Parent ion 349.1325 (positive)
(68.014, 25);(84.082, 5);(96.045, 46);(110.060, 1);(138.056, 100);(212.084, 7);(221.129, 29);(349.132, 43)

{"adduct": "[M+H]+", "neutral_mass": "348.1241", "formula": "C18H21ClN2O3", "fragments": "221.129 C12H17N2O2+, 138.056 C7H8NO2+, 96.045 C5H6NO+", "smiles": "CCc1noc(C)c1C(=O)N1CCC(Oc2ccccc2Cl)CC1", "instrument": "Bruker timsTOF Pro 2", "collision_energy": "20/40/60 eV combined", "ccs": "182.1"}
